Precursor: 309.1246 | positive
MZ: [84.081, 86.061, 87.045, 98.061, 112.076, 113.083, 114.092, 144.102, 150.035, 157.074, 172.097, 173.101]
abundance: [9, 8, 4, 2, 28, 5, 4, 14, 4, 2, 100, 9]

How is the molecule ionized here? [M+H]+. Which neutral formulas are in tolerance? C15H17FN2O4 (+0.3 ppm), C10H17F5N2O3 (+4.5 ppm), C16H18F2N2S (+4.7 ppm), C14H22ClFO4 (-5.7 ppm), C11H13FN8O2 (+9.0 ppm); 44 CHNOPSFCl formulas within 10 ppm. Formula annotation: C15H17FN2O4. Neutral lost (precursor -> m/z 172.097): C7H4FNO. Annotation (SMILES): COC(=O)C1CN(Cc2nc3cc(F)ccc3o2)CC(C)O1. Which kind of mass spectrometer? Bruker timsTOF Pro 2. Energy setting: 40 eV. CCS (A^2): 171.2.
